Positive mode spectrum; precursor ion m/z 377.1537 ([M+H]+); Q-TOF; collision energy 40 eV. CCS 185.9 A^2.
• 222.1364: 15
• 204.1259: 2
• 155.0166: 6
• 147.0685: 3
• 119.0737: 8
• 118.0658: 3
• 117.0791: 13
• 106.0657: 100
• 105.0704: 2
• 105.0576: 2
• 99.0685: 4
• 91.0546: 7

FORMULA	C19H24N2O4S
FRAGMENTS	222.1364 C12H18N2O2+, 119.0737 C8H9N+, 117.0791 C5H11NO2+, 106.0657 C7H8N+, 91.0546 C7H7+
GROUPS	amide, alcohol, aniline nitrogen, sulfonamide, benzene ring
SMILES	Cc1ccc(S(=O)(=O)N(CCC(=O)NCC(C)O)c2ccccc2)cc1
NAME	N-(2-hydroxypropyl)-3-(N-phenyl-4-methylbenzenesulfonamido)propanamide
